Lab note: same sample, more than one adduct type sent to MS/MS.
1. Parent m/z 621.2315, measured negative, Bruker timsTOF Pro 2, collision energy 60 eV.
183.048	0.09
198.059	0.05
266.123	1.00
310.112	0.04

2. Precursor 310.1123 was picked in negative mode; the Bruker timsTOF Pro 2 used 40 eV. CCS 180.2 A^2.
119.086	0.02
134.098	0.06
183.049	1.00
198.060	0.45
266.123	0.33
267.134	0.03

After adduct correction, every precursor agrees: 311.1194 from 621.2315 as [2M-H]-; 311.1196 from 310.1123 as [M-H]-.
Q: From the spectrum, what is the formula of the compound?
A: C15H21NO4S
Q: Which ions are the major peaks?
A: from the [2M-H]- precursor, 310.112 C15H20NO4S-, 266.123 C14H20NO2S-, 198.059 C9H12NO2S-, 183.048 C9H11O2S-
Q: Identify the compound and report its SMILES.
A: CC(C)c1ccc(S(=O)(=O)N2CCCC(C(=O)O)C2)cc1
